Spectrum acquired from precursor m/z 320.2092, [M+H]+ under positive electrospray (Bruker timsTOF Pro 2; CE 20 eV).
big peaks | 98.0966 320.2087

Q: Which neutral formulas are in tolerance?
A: C16H25N5O2 (+3.4 ppm), C16H33NOS2 (+4.9 ppm), C13H29N5O2S (-7.1 ppm), C11H25F4N5O (+7.5 ppm); 12 CHNOPSFCl formulas within 10 ppm
Q: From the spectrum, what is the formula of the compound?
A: C16H25N5O2
Q: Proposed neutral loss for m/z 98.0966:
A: C10H14N4O2
Q: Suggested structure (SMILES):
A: COc1cnc(C(=O)N2CCN(C3CCCN(C)C3)CC2)nc1
Q: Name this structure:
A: 5-methoxy-2-[4-(1-methylpiperidin-3-yl)piperazine-1-carbonyl]pyrimidine
